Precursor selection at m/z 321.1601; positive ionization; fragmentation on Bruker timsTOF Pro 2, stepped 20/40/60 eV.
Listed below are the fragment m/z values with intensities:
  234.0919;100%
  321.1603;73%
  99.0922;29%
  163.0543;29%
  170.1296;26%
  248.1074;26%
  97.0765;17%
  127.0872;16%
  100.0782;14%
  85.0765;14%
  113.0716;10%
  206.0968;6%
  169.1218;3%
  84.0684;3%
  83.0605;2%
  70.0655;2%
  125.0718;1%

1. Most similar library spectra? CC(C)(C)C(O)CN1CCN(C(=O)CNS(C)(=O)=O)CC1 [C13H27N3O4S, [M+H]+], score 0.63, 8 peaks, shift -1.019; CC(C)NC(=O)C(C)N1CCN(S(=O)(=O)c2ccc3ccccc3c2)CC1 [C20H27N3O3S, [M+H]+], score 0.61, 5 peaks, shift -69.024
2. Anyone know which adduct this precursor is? [M+H]+
3. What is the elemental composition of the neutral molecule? C12H24N4O4S
4. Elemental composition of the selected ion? C12H25N4O4S+
5. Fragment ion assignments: 248.1074 C9H18N3O3S+; 234.0919 C8H16N3O3S+; 170.1296 C8H16N3O+; 163.0543 C5H11N2O2S+; 99.0922 C5H11N2+
6. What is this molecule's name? N-ethyl-2-[4-(morpholine-4-sulfonyl)piperazin-1-yl]acetamide
7. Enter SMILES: CCNC(=O)CN1CCN(S(=O)(=O)N2CCOCC2)CC1
